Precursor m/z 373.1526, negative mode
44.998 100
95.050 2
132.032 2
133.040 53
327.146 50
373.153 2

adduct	[M+HCOO]-
neutral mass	328.1535
formula	C17H20N4O3
rdbe	10
smiles	Cc1noc(C)c1CCC(=O)NCCn1cc(-c2ccco2)cn1
instrument	Orbitrap ID-X
collision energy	merged NCE 15/20/60
